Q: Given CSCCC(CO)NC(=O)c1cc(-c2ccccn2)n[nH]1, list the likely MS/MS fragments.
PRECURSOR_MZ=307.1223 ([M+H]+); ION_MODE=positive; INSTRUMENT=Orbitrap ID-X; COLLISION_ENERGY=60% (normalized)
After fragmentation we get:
55.0541=10 | 61.0105=7 | 70.0649=6 | 71.0490=5 | 89.0384=5 | 90.0370=3 | 101.0418=4 | 116.0493=100 | 134.0600=5 | 171.0666=10 | 172.0506=21 | 190.0612=18
